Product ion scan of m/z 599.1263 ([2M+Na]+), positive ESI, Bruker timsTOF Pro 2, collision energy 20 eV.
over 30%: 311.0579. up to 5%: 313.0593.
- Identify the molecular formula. C13H12N4O2S
